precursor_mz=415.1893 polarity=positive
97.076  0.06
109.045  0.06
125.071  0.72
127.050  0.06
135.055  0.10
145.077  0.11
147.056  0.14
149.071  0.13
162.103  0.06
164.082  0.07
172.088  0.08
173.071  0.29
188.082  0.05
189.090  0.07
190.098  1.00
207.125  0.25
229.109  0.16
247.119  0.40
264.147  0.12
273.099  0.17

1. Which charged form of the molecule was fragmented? [M+H]+
2. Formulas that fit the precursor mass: C20H23FN6O3 (+1.1 ppm), C12H27FN8O5S (+2.7 ppm), C16H27FN8S2 (+8.7 ppm); 125 CHNOPSFCl formulas within 10 ppm
3. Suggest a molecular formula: C20H23FN6O3
4. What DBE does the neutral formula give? 12
5. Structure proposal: NC(=O)c1cccnc1N1CCN(C(=O)CNC(=O)NCc2ccc(F)cc2)CC1
6. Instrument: Bruker timsTOF Pro 2
7. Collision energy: 40 eV
8. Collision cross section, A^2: 191.0
